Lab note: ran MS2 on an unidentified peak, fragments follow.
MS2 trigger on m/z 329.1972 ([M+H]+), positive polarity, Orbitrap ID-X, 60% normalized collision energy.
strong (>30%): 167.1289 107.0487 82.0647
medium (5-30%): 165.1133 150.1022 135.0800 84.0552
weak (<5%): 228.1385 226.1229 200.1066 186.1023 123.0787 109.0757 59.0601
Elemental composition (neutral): C18H24N4O2. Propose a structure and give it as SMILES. CCOc1ccc(CC(=O)N2CCC(c3nncn3C)CC2)cc1. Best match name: 2-(4-ETHOXYPHENYL)-1-[4-(4-METHYL-4H-1,2,4-TRIAZOL-3-YL)PIPERIDIN-1-YL]ETHAN-1-ONE.
